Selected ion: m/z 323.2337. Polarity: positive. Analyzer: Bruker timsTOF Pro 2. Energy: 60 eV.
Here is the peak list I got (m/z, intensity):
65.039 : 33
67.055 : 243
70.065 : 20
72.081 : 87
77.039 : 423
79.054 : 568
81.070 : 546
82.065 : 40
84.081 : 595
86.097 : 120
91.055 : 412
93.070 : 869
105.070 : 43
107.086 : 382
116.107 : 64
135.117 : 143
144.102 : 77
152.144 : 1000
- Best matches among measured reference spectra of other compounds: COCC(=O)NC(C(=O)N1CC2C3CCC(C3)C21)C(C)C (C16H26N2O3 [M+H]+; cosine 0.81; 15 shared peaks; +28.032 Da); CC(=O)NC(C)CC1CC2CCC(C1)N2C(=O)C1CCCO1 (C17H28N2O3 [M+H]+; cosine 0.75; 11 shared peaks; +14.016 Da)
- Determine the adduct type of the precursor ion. [M+H]+
- Which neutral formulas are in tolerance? C15H31FN2O4 (-1.1 ppm), C18H30N2O3 (+2.4 ppm), C17H35ClO3 (-3.3 ppm); 14 CHNOPSFCl formulas within 10 ppm
- MolecularFormula: C18H30N2O3
- What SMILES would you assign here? COCC(=O)NC(C(=O)N1CCCC2(CC=CCC2)C1)C(C)C
